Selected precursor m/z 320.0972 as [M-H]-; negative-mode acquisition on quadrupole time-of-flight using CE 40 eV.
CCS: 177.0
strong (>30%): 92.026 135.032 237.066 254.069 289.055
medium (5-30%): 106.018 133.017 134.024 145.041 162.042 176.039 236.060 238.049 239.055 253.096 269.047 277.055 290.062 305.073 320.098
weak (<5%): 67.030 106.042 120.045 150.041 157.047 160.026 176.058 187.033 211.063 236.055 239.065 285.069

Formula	C14H13F2N5O2
Smiles	N(C)(Cc1ccc(OC(F)F)cc1)c1nc(=O)c2cn[nH]c2[nH]1
